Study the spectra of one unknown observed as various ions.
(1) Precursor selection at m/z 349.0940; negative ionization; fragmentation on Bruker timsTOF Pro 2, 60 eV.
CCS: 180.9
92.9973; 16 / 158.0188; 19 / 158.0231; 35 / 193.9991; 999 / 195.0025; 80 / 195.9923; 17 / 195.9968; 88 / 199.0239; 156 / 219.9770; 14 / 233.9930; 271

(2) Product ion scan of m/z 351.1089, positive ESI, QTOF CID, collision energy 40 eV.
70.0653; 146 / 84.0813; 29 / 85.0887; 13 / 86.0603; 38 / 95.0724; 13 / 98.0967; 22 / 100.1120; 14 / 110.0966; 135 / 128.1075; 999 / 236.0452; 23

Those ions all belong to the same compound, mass 350.1013 from 349.0940 as [M-H]-, 350.1016 from 351.1089 as [M+H]+.
Determine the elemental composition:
C15H18ClF3N2O2
Exercise: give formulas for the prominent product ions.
from the [M-H]- precursor, 193.9991 C7H4ClF3N-; 158.0231 C7H3F3N-
Resolved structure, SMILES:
CC1CN(CC(=O)Nc2ccc(Cl)c(C(F)(F)F)c2)CC(C)O1
Name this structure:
N-[4-chloro-3-(trifluoromethyl)phenyl]-2-(2,6-dimethylmorpholin-4-yl)acetamide
